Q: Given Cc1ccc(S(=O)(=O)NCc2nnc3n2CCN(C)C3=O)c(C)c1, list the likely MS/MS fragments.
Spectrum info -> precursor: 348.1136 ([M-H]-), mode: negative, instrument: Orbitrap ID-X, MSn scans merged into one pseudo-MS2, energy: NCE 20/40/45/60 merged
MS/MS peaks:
61.9706 26 NOS-
63.9624 21 O2S-
77.9656 10 NO2S-
78.9734 72 HNO2S-
79.9812 23 H2NO2S-
120.0820 6
184.0439 100 C8H10NO2S-
348.1136 17 C15H18N5O3S-
